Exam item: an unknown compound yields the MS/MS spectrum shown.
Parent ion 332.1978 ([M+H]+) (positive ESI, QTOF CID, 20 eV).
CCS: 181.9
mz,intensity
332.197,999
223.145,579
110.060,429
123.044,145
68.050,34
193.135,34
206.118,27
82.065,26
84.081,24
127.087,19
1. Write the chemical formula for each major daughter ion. 223.145 C12H19N2O2+, 193.135 C11H17N2O+, 123.044 C7H7O2+, 110.060 C6H8NO+, 68.050 C4H6N+
2. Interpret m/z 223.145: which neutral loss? C6H7NO
3. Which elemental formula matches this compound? C18H25N3O3
4. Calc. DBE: 8
5. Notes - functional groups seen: amide, tertiary amine, piperidine, furan
6. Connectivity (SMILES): Cc1cc(C(=O)NC2CCN(Cc3c(C)noc3C)CC2)c(C)o1
7. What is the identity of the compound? N-{1-[(3,5-dimethyl-1,2-oxazol-4-yl)methyl]piperidin-4-yl}-2,5-dimethylfuran-3-carboxamide
